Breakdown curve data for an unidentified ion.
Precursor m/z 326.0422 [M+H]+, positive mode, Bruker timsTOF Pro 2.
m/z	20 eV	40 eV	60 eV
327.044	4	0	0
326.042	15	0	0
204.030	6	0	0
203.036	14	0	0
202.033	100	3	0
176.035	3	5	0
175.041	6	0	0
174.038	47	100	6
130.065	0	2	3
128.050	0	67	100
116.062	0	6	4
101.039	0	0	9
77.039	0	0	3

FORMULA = C16H11N3OS2
SMILES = c1csc(-c2noc(CSc3ccc4ccccc4n3)n2)c1
NAME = 2-({[3-(thiophen-2-yl)-1,2,4-oxadiazol-5-yl]methyl}sulfanyl)quinoline
